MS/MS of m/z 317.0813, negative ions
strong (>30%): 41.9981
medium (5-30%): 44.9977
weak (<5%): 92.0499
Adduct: [M-H]-
Formula: C15H15ClN4O2
Fragments: 41.9981 CNO-
Diagnostic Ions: 41.9981 = cyanate
Smiles: NC(=O)c1ccc(NC(=O)c2nc(C(C)C)ncc2Cl)cc1
Instrument: Orbitrap ID-X
Collision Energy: NCE 60%
